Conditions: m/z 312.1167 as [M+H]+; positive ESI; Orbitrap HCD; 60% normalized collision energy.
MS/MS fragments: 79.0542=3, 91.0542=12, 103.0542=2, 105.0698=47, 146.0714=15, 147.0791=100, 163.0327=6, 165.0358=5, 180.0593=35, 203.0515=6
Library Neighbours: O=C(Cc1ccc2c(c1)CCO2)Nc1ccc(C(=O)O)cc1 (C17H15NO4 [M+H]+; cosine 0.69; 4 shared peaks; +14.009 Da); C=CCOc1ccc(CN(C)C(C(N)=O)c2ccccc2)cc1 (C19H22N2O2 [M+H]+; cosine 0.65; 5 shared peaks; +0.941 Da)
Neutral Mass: 311.1092
Candidate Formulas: C17H17N3OS (+0.6 ppm), C9H18F5N3OS (+1.1 ppm), C8H17F4N3O5 (-3.2 ppm); 19 CHNOPSFCl formulas within 5 ppm
Formula: C17H17N3OS
Precursor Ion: C17H18N3OS+
Name: N-[2-METHYL-5-(1H-PYRAZOL-5-YL)THIOPHEN-3-YL]-3-PHENYLPROPANAMIDE
Smiles: Cc1sc(-c2ccn[nH]2)cc1NC(=O)CCc1ccccc1
